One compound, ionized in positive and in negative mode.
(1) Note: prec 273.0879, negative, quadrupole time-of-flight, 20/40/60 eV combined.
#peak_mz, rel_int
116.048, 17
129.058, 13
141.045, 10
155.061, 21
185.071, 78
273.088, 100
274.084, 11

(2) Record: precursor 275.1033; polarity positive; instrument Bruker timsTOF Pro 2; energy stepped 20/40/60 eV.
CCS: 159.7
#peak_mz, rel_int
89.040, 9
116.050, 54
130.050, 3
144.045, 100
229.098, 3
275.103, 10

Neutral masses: 274.0952 from 273.0879 as [M-H]-; 274.0960 from 275.1033 as [M+H]+.
Formula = C14H14N2O4
Fragments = from the [M+H]+ precursor, 144.045 C9H6NO+, 116.050 C8H6N+
Smiles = O=C(O)C1CN(C(=O)c2ccc3[nH]ccc3c2)CCO1
